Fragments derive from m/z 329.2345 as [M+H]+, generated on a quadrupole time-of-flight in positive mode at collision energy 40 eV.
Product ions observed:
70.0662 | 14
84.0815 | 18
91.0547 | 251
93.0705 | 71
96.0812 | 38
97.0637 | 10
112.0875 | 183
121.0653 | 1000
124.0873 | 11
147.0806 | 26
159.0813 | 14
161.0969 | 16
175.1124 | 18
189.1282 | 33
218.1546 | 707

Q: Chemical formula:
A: C19H28N4O
Q: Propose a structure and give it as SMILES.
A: CCc1nnc(CN2CC(C)CCC2c2ccccc2OC)n1C
